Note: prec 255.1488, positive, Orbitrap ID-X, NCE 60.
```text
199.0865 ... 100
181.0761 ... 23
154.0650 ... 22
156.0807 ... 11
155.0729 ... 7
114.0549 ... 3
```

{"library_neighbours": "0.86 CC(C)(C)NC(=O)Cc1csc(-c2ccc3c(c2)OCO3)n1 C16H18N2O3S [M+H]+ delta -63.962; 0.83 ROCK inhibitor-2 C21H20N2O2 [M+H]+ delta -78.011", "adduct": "[M+H]+", "formula": "C16H18N2O", "fragments": "199.0865 C12H11N2O+; 181.0761 C12H9N2+; 156.0807 C11H10N+; 155.0729 C11H9N+; 154.0650 C11H8N+", "smiles": "CC(C)(C)NC(=O)c1cccc(-c2ccncc2)c1"}
